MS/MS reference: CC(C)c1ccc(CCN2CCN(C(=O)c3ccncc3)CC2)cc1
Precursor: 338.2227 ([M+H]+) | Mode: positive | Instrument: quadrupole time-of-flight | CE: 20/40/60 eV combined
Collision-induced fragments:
(91.0543, 20) "C7H7+"
(105.0701, 31) "C8H9+"
(117.0705, 8) "C9H9+"
(119.0859, 23) "C9H11+"
(147.1173, 64) "C11H15+"
(338.2230, 100) "C21H28N3O+"
CCS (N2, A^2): 190.6
